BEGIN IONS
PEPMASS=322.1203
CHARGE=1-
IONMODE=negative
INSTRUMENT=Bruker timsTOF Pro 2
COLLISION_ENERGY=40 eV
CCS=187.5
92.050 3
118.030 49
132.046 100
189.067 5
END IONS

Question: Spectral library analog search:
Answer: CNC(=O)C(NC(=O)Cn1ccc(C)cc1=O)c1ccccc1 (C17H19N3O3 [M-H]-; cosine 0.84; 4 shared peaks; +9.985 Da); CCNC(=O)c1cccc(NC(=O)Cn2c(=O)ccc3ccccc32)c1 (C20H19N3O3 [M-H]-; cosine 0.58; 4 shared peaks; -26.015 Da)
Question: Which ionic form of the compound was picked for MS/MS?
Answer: [M-H]-
Question: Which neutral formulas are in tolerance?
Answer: C18H17N3O3 (+1.8 ppm), C10H18F5N3O3 (+2.3 ppm), C15H21ClF3NO (+3.7 ppm), C17H22ClNO3 (-3.9 ppm), C13H17F4N3O2 (+5.8 ppm); 42 CHNOPSFCl formulas within 10 ppm
Question: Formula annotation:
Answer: C18H17N3O3
Question: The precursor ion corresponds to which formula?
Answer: C18H16N3O3-
Question: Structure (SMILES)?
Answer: CCNC(=O)c1cccc(NC(=O)c2cc3nc(C)ccc3o2)c1
